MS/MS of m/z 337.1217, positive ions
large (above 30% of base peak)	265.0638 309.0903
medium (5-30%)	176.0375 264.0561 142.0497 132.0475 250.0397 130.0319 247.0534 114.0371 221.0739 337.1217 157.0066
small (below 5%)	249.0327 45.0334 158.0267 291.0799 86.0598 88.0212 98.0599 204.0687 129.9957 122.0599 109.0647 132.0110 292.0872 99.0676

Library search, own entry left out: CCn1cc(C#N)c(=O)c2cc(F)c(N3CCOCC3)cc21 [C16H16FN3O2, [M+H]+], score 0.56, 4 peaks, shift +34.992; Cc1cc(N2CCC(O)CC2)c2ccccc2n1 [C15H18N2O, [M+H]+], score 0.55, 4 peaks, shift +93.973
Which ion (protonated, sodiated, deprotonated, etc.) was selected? [M+H]+
If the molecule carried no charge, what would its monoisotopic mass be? 336.1144
Which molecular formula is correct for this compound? C16H20N2O4S
Assign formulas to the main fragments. 309.0903 C14H17N2O4S+, 265.0638 C12H13N2O3S+, 264.0561 C12H12N2O3S+
Candidate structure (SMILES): CCOC(=O)c1sc(=Nc2ccc(OC)cc2)n(CCO)c1C
Which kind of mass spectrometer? Orbitrap ID-X
CE: 45% (normalized)
